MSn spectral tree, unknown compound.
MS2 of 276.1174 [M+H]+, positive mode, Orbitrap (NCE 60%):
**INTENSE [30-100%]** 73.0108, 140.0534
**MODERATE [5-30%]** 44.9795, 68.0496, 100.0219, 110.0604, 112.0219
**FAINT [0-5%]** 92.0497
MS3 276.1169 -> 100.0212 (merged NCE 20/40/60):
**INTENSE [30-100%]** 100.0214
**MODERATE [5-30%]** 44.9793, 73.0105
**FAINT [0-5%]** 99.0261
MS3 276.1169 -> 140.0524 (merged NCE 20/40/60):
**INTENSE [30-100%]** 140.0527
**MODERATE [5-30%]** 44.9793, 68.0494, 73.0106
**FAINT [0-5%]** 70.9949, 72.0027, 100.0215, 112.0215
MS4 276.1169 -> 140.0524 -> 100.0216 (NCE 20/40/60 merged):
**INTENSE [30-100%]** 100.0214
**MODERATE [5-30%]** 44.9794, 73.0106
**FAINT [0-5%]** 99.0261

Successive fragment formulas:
C14H18N3OS+ -(C10H12N2O)-> C4H6NS+
C14H18N3OS+ -(C7H8N2O)-> C7H10NS+ -(C3H4)-> C4H6NS+
Which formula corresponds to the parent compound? C14H17N3OS. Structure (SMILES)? Cc1cccc(C(=O)NC(C)(C)c2nc(C)cs2)n1.
